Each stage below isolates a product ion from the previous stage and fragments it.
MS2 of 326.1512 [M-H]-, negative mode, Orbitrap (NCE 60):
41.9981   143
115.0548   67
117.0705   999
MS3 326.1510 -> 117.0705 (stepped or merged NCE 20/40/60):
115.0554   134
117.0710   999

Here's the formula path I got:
C18H20N3O3- -(C9H11N3O3)-> C9H9-
{"formula": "C18H21N3O3", "smiles": "CC(C)n1ccc(C(=O)N2CC(C(=O)O)C(c3ccccc3)C2)n1"}
